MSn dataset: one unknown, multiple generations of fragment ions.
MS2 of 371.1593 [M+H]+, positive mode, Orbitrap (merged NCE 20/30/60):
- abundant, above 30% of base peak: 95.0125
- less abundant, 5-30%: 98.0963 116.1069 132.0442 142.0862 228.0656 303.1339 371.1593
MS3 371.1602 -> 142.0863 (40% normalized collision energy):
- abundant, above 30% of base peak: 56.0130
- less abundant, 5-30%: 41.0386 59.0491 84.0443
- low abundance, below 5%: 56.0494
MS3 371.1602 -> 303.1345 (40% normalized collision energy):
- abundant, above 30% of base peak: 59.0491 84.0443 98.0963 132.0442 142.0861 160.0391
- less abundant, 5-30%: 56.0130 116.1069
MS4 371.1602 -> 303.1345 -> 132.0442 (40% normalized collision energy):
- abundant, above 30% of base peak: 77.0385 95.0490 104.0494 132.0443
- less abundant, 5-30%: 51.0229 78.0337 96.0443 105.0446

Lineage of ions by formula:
C20H23N2O5+ -(C13H11NO3)-> C7H12NO2+
C20H23N2O5+ -(C4H4O)-> C16H19N2O4+ -(C8H13NO3)-> C8H6NO+
Formula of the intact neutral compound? C20H22N2O5
Canonical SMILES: CC1CN(C(=O)C2CN(C(=O)c3ccco3)c3ccccc3O2)CC(C)O1
